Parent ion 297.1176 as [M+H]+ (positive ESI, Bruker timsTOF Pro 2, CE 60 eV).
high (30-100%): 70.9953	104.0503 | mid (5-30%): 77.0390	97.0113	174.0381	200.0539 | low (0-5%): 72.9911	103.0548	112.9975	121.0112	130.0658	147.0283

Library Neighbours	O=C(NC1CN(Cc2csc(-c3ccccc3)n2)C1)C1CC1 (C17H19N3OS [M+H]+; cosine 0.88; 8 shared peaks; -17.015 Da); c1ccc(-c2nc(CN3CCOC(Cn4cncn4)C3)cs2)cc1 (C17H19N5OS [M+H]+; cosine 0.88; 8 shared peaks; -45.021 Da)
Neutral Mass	296.1096
Candidate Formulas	C7H16F4N4O4 (-1.5 ppm), C16H16N4S (+2.6 ppm), C8H17F5N4S (+3.1 ppm); 33 CHNOPSFCl formulas within 10 ppm
Formula	C16H16N4S
Diagnostic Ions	77.0390 = phenyl
Rdbe	11
Groups	tertiary amine, benzene ring, pyrazole, thiazole
Smiles	c1ccc(-c2nc(CN3CC(n4cccn4)C3)cs2)cc1
